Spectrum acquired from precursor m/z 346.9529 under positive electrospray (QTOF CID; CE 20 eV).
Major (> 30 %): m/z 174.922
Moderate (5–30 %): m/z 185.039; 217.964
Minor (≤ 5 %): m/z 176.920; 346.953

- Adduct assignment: [M+H]+
- Candidate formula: C11H11BrN2O2S2
- Deduced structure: CN(Cc1cc(Br)cs1)Cc1nc(C(=O)O)cs1
